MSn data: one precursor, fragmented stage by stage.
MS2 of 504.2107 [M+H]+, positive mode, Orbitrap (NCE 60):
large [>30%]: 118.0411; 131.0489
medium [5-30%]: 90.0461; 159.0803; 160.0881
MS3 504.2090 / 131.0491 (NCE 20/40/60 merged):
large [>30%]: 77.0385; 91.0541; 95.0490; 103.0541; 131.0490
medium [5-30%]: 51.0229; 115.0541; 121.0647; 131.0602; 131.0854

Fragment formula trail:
C26H29F3N3O4+, minus C17H22F3N3O3 gives C9H7O+
Neutral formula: C26H28F3N3O4. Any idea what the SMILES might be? CCCC(Oc1cc(C)c(-n2cc(C(F)(F)F)cn2)c(C)c1)c1ccc(C(=O)NCCC(=O)O)cc1. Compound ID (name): glucagon receptor antagonists-4.
